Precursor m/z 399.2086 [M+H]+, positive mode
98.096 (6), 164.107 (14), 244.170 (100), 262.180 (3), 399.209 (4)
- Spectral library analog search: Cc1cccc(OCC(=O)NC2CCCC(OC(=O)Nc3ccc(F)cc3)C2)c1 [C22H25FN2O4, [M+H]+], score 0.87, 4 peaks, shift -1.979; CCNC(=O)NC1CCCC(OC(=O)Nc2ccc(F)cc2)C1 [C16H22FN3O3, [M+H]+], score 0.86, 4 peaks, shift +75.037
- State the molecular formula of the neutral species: C23H27FN2O3
- Substructures: amide; carbamate; benzene ring; aryl fluoride
- Assigned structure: c1ccc(C(CC)C(=O)NC2CCCC(OC(=O)Nc3ccc(F)cc3)C2)cc1
- Instrument: Orbitrap ID-X
- Collision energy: NCE 15%
